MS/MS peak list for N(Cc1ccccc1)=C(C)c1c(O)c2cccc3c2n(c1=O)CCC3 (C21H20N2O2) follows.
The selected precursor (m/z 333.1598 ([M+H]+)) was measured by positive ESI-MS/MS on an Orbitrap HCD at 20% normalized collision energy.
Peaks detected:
tall (> 30 %) at m/z 333.1595.
medium (5–30 %) at m/z 91.0537.
short (≤ 5 %) at m/z 106.0646; 241.0968.
